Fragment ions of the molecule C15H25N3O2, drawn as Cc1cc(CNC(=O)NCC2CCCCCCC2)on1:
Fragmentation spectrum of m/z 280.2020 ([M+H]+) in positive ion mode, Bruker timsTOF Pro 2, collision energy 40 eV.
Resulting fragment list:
96.0450 = 100%; 72.0455 = 14%; 113.0719 = 13%; 83.0866 = 6%; 139.0509 = 5%; 82.0294 = 4%; 111.0560 = 4%; 84.0451 = 4%; 115.0513 = 2%
CCS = 173.1
